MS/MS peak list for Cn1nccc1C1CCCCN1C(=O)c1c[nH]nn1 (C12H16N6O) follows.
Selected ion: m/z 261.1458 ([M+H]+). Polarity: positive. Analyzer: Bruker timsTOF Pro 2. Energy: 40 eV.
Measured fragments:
x = [83.0617,84.0820,94.0660,95.0609,96.0199,121.0777,149.1068,179.0929];
int = [85,88,32,81,100,40,33,23];
annotation = ["C4H7N2+","C5H10N+","C6H8N+","C5H7N2+","C3H2N3O+","C7H9N2+","C9H13N2+","C8H11N4O+"]
CCS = 161.1
